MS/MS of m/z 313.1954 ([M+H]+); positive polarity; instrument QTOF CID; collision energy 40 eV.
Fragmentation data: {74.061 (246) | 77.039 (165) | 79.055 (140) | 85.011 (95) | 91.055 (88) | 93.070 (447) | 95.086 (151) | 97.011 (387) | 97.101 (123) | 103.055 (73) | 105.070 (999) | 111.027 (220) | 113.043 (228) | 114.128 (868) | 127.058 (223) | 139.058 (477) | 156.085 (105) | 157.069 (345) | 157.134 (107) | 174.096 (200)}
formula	C16H28N2O2S
smiles	CCCC1(CNC(=O)NC2CCOC3(CCSC3)C2)CC1
